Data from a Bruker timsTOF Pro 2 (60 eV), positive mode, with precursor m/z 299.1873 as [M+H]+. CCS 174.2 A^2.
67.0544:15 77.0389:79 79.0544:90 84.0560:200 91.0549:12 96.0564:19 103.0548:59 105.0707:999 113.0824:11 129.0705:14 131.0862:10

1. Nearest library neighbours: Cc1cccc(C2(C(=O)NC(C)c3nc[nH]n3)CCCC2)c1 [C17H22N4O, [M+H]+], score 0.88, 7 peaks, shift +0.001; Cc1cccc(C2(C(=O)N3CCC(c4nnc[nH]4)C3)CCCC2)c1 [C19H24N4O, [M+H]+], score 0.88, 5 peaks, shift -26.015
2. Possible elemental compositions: C17H22N4O (+2.2 ppm), C16H26O5 (+6.7 ppm), C13H28ClFN2O2 (-7.7 ppm); 17 CHNOPSFCl formulas within 10 ppm
3. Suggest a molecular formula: C17H22N4O
4. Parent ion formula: C17H23N4O+
5. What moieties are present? amide, benzene ring
6. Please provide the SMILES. Cc1cccc(C2(C(=O)NCc3nncn3C)CCCC2)c1
